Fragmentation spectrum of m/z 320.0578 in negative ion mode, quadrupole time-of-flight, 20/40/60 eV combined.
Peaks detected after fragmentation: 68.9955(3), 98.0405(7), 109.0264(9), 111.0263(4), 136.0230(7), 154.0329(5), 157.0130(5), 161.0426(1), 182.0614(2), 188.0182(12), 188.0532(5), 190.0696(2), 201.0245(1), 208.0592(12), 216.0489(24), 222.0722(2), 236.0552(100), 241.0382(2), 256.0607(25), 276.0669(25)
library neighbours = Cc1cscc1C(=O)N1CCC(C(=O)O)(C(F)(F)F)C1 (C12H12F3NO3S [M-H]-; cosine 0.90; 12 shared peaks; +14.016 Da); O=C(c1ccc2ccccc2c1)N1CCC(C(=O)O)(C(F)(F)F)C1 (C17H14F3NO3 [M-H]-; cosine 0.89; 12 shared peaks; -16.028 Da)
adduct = [M-H]-
formula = C13H14F3NO3S
smiles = Cc1scc(C(=O)N2CCC(C(=O)O)(C(F)(F)F)C2)c1C
name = 1-(4,5-dimethylthiophene-3-carbonyl)-3-(trifluoromethyl)pyrrolidine-3-carboxylic acid
